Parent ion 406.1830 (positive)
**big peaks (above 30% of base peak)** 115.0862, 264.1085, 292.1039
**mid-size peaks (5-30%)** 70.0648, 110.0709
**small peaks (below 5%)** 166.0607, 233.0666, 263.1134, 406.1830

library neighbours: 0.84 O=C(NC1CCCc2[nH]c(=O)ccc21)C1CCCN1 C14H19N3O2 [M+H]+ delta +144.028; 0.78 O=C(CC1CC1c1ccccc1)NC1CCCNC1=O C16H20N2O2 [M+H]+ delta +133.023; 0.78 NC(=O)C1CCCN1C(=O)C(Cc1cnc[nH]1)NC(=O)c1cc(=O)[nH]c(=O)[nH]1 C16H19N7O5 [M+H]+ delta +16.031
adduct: [M+H]+
formula: C17H23N7O5
fragments: 292.1039 C12H14N5O4+; 264.1085 C11H14N5O3+; 115.0862 C5H11N2O+; 110.0709 C5H8N3+; 70.0648 C4H8N+
diagnostic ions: 110.0709 = histidine immonium; 70.0648 = pyrrolinium (proline/pyrrolidine immonium)
class: Carboxylic acids and derivatives / Amino acids, peptides, and analogues
smiles: CN1C(=O)CC(C(=O)NC(Cc2cnc[nH]2)C(=O)N2CCCC2C(N)=O)NC1=O
name: Taltirelin
instrument: Orbitrap ID-X
collision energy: 30% (normalized)
